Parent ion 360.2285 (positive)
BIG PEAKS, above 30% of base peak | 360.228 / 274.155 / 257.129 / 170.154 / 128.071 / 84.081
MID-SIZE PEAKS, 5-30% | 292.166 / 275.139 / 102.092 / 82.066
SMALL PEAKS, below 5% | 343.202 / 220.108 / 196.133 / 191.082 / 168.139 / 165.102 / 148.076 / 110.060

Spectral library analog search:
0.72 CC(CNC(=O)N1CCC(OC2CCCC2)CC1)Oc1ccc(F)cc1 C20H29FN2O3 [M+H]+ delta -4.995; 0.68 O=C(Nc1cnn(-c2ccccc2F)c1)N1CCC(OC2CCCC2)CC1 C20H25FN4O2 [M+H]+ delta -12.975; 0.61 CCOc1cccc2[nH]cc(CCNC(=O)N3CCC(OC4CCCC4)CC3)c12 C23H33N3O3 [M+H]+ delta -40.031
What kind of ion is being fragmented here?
[M+H]+
Neutral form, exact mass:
359.2209
Molecular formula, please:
C20H29N3O3
Resolved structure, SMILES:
C1CC(OC2CCCC2)CCN1C(=O)NCCc1cccc(C(N)=O)c1
Record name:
N-[2-(3-carbamoylphenyl)ethyl]-4-(cyclopentyloxy)piperidine-1-carboxamide
Which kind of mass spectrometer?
Bruker timsTOF Pro 2
Collision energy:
20 eV
CCS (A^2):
186.5
